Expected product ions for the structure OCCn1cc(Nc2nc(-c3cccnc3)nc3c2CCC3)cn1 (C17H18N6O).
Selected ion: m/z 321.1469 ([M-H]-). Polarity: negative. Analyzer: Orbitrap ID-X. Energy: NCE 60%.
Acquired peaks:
strong (>30%): 276.1121 275.1044 237.1138 211.0981 210.1028 209.0825 92.0500 67.0296
medium (5-30%): 264.1247 247.0979 221.0824 103.0297
